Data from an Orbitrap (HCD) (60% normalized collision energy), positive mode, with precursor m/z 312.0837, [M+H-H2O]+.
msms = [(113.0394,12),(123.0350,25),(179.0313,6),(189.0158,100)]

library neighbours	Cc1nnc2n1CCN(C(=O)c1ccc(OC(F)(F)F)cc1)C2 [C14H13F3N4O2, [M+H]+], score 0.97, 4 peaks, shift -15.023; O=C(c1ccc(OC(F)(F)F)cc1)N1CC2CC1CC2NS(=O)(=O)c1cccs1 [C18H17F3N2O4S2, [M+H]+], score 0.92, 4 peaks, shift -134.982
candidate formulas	C10H15ClF3N5O2 (+1.1 ppm), C15H14F3NO4 (-1.5 ppm), C10H20NO9P (-1.8 ppm), C12H24ClNO3S2 (-4.9 ppm); 33 CHNOPSFCl formulas within 5 ppm
formula	C15H14F3NO4
smiles	CC(O)(CNC(=O)c1ccc(OC(F)(F)F)cc1)c1ccco1
